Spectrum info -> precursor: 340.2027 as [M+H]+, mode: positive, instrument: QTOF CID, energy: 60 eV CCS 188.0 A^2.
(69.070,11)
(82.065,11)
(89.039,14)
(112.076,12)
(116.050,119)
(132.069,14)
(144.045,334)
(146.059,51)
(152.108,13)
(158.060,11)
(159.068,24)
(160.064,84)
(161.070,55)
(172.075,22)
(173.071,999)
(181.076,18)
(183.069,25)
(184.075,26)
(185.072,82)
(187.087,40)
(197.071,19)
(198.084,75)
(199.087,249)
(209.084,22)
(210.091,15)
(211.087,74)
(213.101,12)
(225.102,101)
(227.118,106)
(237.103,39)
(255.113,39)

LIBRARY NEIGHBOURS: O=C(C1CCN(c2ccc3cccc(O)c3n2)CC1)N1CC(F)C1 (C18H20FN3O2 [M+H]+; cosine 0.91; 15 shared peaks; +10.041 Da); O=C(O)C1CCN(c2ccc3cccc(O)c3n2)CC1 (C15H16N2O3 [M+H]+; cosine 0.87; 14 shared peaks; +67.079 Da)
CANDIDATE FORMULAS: C14H31Cl2N5 (-0.7 ppm), C20H25N3O2 (+2.2 ppm), C13H30FN5S2 (+8.1 ppm); 29 CHNOPSFCl formulas within 10 ppm
FORMULA: C20H25N3O2
SMILES: C1CC(CNC(=O)C2CCN(c3ccc4cccc(O)c4n3)CC2)C1
NAME: N-(cyclobutylmethyl)-1-(8-hydroxyquinolin-2-yl)piperidine-4-carboxamide
